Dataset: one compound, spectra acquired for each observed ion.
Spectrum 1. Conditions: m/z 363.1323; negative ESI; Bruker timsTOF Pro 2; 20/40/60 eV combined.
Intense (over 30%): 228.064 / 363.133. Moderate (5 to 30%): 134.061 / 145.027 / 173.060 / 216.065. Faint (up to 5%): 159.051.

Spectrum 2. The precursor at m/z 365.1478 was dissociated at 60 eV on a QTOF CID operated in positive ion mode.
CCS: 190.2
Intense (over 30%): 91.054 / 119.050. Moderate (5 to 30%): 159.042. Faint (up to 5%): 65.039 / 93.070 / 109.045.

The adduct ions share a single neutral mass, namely 364.1396 from 363.1323 as [M-H]-; 364.1405 from 365.1478 as [M+H]+.
{"formula": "C19H19F3N2O2", "fragments": "from the [M+H]+ precursor, 159.042 C8H6F3+, 119.050 C8H7O+, 91.054 C7H7+", "smiles": "Cc1cccc(C(=O)NCCC(=O)NCc2cccc(C(F)(F)F)c2)c1", "name": "3-[(3-methylphenyl)formamido]-N-{[3-(trifluoromethyl)phenyl]methyl}propanamide"}
